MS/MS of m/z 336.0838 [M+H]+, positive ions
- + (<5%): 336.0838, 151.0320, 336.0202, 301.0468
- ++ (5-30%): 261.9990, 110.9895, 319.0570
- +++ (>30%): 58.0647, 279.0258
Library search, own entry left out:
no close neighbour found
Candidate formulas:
C15H17N3O2S2 (+0.9 ppm), C17H12F3NO3 (-1.2 ppm), C11H13F3N5O2P (+1.9 ppm), C11H18Cl2F3N3O (-4.1 ppm), C20H14FNOS (-4.4 ppm); 44 CHNOPSFCl formulas within 5 ppm
Which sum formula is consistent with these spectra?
C15H17N3O2S2
Note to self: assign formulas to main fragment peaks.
279.0258 C12H11N2O2S2+; 261.9990 C12H8NO2S2+; 58.0647 C3H8N+
Single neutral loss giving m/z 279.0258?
C3H7N
What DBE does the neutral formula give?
9
SMILES:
NC(=O)c1c(NC(=O)c2cccs2)sc2c1CCN(CC)C2
MS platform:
Orbitrap ID-X
Which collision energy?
NCE 20%
